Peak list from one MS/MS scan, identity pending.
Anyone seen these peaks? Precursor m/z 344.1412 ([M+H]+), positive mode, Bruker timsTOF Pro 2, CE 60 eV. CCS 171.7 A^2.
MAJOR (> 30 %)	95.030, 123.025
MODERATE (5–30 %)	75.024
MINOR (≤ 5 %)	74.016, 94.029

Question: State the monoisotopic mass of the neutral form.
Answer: 343.1332
Question: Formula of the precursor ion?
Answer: C18H19FN3O3+
Question: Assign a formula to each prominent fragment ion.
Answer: 123.025 C7H4FO+; 95.030 C6H4F+
Question: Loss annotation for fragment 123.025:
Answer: C11H15N3O2
Question: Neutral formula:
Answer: C18H18FN3O3
Question: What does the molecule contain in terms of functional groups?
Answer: amide, benzene ring, pyridine, piperidine, aryl fluoride
Question: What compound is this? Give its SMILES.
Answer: O=C(NC1CCN(C(=O)c2ccccc2F)CC1)c1ncccc1O
